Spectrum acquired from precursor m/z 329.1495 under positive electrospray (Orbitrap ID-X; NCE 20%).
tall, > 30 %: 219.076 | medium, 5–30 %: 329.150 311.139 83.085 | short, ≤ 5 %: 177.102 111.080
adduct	[M+H]+
formula	C18H20N2O4
smiles	O=C(CC1CCCC1)NCc1cc(-c2ccc3c(c2)OCO3)on1
